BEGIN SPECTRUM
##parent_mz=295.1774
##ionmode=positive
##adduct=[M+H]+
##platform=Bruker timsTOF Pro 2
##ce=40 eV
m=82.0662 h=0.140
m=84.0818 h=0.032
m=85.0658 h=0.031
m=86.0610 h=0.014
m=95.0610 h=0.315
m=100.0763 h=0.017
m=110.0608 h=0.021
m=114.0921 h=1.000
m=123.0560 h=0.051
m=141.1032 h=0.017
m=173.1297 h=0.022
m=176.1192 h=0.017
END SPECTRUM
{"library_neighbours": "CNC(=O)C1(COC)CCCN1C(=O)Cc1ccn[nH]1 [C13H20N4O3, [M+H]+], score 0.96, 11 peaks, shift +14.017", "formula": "C14H22N4O3", "smiles": "CNC(=O)C1(COC)CCCN1C(=O)Cc1cc(C)[nH]n1"}
